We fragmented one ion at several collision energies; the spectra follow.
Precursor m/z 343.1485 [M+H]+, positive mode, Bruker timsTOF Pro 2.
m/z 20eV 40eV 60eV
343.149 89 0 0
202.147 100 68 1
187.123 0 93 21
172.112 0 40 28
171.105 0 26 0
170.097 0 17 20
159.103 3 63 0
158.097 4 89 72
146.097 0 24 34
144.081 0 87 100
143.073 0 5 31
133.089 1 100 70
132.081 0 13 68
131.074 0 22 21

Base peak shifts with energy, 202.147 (C13H18N2+) first, then 144.081 (C10H10N+) at the top of the ramp.
Peak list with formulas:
202.147 C13H18N2+; 187.123 C12H15N2+; 172.112 C12H14N+; 171.105 C12H13N+; 170.097 C12H12N+; 159.103 C11H13N+; 158.097 C11H12N+; 146.097 C10H12N+
Give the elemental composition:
C19H22N2O2S
Best-matching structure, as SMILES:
Cc1ccc2c(c1)C1CN(C)CCC1N2S(=O)(=O)c1ccccc1
Assigned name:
5-(benzenesulfonyl)-2,8-dimethyl-1H,2H,3H,4H,4aH,5H,9bH-pyrido[4,3-b]indole
